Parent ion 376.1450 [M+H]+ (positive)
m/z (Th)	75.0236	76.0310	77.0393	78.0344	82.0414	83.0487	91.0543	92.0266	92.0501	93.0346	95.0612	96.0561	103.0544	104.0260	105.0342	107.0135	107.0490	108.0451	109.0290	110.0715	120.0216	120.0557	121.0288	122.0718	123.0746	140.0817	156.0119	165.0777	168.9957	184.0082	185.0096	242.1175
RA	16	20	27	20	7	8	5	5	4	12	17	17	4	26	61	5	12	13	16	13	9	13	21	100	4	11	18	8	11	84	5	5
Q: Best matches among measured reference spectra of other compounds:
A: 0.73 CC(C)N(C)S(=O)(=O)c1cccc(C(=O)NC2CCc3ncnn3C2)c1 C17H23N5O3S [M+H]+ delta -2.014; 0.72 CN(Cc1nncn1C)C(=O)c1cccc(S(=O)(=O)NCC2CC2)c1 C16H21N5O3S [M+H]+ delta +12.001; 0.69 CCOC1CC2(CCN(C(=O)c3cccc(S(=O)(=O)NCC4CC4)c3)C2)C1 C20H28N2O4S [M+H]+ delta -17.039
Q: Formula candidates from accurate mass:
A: C19H22ClF4N (+0.1 ppm), C17H21N5O3S (+3.2 ppm), C14H19F2N5O5 (+6.1 ppm), C9H20ClF2N9O3 (+8.4 ppm); 97 CHNOPSFCl formulas within 10 ppm
Q: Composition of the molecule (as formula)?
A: C17H21N5O3S
Q: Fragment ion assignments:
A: 184.0082 C7H6NO3S+; 156.0119 C6H6NO2S+; 122.0718 C6H8N3+; 105.0342 C7H5O+; 95.0612 C5H7N2+; 78.0344 C5H4N+; 77.0393 C6H5+; 76.0310 C6H4+
Q: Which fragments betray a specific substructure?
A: 105.0342 = benzoyl, 77.0393 = phenyl
Q: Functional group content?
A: amide; sulfonamide; benzene ring
Q: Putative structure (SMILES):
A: O=C(NC1CCc2ncnn2C1)c1cccc(S(=O)(=O)NCC2CC2)c1
Q: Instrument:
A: Bruker timsTOF Pro 2
Q: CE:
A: 60 eV
Q: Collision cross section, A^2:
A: 196.3
